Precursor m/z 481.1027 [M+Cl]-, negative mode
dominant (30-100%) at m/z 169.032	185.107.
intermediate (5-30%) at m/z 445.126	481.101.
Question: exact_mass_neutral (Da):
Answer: 446.1334
Question: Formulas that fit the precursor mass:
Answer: C22H26N2O4S2 (-0.2 ppm), C24H25Cl2FN2O (+1.1 ppm), C18H19F5N6S (+4.7 ppm); 142 CHNOPSFCl formulas within 5 ppm
Question: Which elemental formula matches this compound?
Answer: C22H26N2O4S2
Question: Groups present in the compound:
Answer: sulfone, secondary amine, benzene ring, indole
Question: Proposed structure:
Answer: CCc1ccc(S(=O)(=O)C2CS(=O)(=O)CC2NCCc2c[nH]c3ccccc23)cc1
Question: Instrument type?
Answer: Orbitrap ID-X
Question: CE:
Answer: stepped or merged NCE 15/20/60
